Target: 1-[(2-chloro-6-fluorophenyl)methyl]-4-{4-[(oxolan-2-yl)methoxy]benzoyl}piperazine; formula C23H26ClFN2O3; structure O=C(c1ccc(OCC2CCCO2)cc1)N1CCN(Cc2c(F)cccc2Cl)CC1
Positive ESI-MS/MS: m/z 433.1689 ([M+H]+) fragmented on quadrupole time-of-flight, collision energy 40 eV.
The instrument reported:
[67.054, 2][C5H7+] [85.065, 26][C5H9O+] [121.029, 100][C7H5O2+] [205.087, 35][C12H13O3+]
CCS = 213.4
